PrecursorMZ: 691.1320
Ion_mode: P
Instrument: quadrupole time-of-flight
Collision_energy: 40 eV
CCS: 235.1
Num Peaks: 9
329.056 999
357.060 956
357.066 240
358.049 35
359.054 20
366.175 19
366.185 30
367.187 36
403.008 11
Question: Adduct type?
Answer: [2M+Na]+
Question: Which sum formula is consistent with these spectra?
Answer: C12H13F3N4O2S
Question: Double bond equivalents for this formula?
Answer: 7
